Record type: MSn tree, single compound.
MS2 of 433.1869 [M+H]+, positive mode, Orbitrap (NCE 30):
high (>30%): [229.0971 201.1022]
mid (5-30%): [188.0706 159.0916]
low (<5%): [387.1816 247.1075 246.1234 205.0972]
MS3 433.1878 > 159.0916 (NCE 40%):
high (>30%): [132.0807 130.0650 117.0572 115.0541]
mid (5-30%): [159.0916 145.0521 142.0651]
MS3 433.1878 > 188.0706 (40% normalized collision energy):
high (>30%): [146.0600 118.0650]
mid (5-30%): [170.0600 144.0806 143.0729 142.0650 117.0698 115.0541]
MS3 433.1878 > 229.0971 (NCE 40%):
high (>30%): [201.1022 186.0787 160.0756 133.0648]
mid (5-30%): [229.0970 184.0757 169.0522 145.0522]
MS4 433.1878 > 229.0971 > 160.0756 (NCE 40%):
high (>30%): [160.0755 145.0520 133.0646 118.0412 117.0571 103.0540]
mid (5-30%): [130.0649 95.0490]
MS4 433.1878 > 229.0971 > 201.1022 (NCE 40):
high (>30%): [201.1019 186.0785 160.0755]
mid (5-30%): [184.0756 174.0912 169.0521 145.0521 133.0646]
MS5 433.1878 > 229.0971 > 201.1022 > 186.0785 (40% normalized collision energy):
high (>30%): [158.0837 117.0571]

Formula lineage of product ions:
C24H25N4O4+ -(C14H14N2O4)-> C10H11N2+
C24H25N4O4+ -(C13H15N3O2)-> C11H10NO2+
C24H25N4O4+ -(C11H12N2O2)-> C13H13N2O2+ -(C3H3NO)-> C10H10NO+
C24H25N4O4+ -(C11H12N2O2)-> C13H13N2O2+ -(CO)-> C12H13N2O+ -(CH3)-> C11H10N2O+
Question: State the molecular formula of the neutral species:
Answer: C24H24N4O4
Question: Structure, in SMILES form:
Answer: COc1ccc(-c2n[nH]c(C)c2CC(=O)NC(Cc2c[nH]c3ccccc23)C(=O)O)cc1
